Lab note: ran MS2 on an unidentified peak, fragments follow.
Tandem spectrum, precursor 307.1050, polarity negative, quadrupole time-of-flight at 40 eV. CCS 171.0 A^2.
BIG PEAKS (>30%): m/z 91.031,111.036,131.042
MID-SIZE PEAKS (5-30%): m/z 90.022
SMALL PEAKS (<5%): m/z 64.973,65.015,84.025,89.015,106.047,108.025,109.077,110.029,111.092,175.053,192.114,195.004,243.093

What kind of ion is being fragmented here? [M-H]-
Neutral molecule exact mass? 308.1119
Elemental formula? C11H18F2N4O2S
What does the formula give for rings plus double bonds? 4
Candidate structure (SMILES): O=S(=O)(NCCC1CCNC1)c1cnn(CC(F)F)c1
